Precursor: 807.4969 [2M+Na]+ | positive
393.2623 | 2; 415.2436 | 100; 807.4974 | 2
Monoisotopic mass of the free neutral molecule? 392.2536. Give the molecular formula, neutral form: C19H32N6O3. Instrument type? Bruker timsTOF Pro 2. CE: 20 eV. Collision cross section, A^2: 267.8.
